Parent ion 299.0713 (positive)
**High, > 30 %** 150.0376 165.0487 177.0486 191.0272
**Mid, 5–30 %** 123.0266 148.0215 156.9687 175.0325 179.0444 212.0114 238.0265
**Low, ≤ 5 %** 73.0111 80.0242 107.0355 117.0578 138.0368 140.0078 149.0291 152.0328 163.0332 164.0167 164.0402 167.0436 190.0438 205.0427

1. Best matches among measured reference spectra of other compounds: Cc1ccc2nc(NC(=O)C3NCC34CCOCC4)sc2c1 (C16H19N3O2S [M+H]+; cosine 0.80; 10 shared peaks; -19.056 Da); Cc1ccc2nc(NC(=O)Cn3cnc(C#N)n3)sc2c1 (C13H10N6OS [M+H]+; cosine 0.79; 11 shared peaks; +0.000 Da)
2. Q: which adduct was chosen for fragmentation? [M+H]+
3. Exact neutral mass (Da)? 298.0637
4. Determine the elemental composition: C13H10N6OS
5. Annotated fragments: 177.0486 C9H9N2S+; 165.0487 C8H9N2S+; 150.0376 C8H8NS+
6. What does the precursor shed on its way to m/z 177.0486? C4H2N4O
7. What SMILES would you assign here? Cc1cccc2sc(NC(=O)Cn3cnc(C#N)n3)nc12
8. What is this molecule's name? 2-(3-cyano-1H-1,2,4-triazol-1-yl)-N-(4-methyl-1,3-benzothiazol-2-yl)acetamide
9. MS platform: Bruker timsTOF Pro 2
10. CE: 40 eV
11. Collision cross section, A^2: 169.6
